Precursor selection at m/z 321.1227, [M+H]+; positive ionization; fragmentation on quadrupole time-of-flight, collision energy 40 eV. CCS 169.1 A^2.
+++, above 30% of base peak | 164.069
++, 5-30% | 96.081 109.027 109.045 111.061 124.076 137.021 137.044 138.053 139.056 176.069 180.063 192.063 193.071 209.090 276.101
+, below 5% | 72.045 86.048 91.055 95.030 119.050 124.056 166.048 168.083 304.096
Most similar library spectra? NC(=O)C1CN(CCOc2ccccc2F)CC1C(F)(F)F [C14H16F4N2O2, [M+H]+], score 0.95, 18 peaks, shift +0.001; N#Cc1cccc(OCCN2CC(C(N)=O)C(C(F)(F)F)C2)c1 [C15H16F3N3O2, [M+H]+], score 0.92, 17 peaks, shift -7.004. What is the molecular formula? C14H16F4N2O2. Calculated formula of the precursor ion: C14H17F4N2O2+. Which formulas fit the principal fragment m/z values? 209.090 C8H12F3N2O+, 193.071 C8H10F3NO+, 192.063 C8H9F3NO+, 164.069 C7H9F3N+, 139.056 C8H8FO+, 138.053 C5H7F3N+, 137.021 C5H4F3O+, 109.045 C7H6F+. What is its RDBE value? 6. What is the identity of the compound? (3S,4S)-1-[2-(4-fluorophenoxy)ethyl]-4-(trifluoromethyl)pyrrolidine-3-carboxamide. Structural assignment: NC(=O)C1CN(CCOc2ccc(F)cc2)CC1C(F)(F)F.
